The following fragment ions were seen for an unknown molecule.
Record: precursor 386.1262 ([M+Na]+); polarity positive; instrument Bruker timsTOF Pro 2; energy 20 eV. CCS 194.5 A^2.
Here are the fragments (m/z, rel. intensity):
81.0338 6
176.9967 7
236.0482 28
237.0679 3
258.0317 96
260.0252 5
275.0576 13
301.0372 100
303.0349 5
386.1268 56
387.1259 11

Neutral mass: 363.1365
Q: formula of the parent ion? C16H21N5NaO3S+
The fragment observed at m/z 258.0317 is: C10H9N3NaO2S+
Product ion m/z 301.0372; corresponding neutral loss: C5H11N
Provide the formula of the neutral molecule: C16H21N5O3S
What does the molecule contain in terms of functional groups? amide; imide; urea; thioether; furan
Compound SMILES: CC(Sc1nncn1Cc1ccco1)C(=O)NC(=O)NC1CCCC1
Can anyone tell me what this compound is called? 1-cyclopentyl-3-[2-({4-[(furan-2-yl)methyl]-4H-1,2,4-triazol-3-yl}sulfanyl)propanoyl]urea
